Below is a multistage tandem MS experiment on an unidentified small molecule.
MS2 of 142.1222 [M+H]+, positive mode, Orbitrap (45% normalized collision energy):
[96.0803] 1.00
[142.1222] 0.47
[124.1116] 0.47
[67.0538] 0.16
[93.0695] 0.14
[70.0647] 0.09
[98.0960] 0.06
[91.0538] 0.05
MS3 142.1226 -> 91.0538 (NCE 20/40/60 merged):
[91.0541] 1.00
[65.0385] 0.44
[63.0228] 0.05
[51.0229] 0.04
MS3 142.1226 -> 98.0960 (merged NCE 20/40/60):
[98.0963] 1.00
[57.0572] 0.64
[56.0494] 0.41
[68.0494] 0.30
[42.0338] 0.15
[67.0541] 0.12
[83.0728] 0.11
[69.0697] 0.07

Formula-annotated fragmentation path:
C8H16NO+ -(CH9NO)-> C7H7+
C8H16NO+ -(C2H4O)-> C6H12N+
formula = C8H15NO
name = Tropine
smiles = CN1C2CCC1CC(O)C2
